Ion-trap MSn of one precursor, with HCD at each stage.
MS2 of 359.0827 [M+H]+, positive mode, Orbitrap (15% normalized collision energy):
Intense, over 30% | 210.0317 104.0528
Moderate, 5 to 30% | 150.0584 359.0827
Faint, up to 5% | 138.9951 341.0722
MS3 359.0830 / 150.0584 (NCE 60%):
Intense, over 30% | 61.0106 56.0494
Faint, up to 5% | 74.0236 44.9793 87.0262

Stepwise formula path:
C15H20ClN2O4S+, minus C10H8ClNO2 gives C5H12NO2S+
What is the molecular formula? C15H19ClN2O4S. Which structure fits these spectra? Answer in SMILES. CSCCC(NC(=O)CCNC(=O)c1ccc(Cl)cc1)C(=O)O.
